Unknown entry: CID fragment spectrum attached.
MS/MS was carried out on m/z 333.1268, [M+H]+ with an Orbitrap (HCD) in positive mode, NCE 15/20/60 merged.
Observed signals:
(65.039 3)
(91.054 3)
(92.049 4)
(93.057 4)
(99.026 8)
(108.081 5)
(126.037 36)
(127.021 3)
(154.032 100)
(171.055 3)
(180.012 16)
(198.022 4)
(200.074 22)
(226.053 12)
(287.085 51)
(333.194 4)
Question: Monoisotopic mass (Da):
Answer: 332.1195
Question: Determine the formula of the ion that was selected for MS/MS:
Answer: C17H21N2O3S+
Question: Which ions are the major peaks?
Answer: 287.085 C15H15N2O2S+; 200.074 C9H14NO2S+; 180.012 C8H6NO2S+; 154.032 C7H8NOS+; 126.037 C6H8NS+
Question: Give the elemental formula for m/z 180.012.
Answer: C8H6NO2S+
Question: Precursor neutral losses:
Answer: C2H6O (ethanol) to 287.085
Question: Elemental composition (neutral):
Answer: C17H20N2O3S
Question: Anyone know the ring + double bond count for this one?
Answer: 9
Question: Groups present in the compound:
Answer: ester; urea; benzene ring; thiophene
Question: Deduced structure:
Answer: c1cccc(NC(=O)Nc2sc(C)c(C)c2C(=O)OCC)c1C
Question: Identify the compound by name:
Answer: ethyl 4,5-dimethyl-2-[(2-toluidinocarbonyl)amino]-3-thiophenecarboxylate
